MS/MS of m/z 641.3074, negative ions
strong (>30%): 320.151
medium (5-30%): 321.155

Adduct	[2M-H]-
Formula	C17H23NO5
Instrument	Bruker timsTOF Pro 2
Collision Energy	20 eV
Ccs	249.5
